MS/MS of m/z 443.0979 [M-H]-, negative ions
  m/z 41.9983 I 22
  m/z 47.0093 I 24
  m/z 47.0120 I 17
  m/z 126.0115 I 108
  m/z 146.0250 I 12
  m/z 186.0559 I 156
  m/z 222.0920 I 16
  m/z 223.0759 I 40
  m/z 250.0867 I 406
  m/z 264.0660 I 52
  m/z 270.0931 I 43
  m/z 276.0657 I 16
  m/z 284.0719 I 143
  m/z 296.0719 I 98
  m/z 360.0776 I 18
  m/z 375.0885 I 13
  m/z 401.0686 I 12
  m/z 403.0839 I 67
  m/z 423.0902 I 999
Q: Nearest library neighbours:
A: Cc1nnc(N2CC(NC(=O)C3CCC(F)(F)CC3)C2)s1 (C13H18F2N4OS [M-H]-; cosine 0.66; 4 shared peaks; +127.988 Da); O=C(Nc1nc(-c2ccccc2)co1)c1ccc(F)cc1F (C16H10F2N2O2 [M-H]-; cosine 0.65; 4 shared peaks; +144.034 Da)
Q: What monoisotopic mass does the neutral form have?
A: 444.1052
Q: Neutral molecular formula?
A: C23H19ClF2N2O3
Q: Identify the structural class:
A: Benzene and substituted derivatives / Benzoyl derivatives
Q: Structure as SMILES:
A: O=C(Nc1ccc(Cl)cc1)C1CN(C(=O)c2cccc(-c3ccco3)c2)CC(F)(F)C1
Q: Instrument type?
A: Orbitrap ID-X
Q: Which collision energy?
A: NCE 30
